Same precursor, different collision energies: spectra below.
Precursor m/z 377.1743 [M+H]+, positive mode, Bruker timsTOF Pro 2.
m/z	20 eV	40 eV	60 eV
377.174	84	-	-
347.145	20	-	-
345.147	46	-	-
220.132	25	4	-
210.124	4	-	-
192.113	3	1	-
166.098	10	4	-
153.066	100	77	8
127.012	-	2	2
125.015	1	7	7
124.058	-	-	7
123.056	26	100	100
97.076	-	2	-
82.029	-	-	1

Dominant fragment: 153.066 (C7H9N2O2+) at low energy, 123.056 (C6H7N2O+) at high energy.
FORMULA: C19H25ClN4O2
SMILES: COCc1nn(C)cc1C(=O)N1CCCN(Cc2ccc(Cl)cc2)CC1
NAME: 1-[(4-chlorophenyl)methyl]-4-[3-(methoxymethyl)-1-methyl-1H-pyrazole-4-carbonyl]-1,4-diazepane
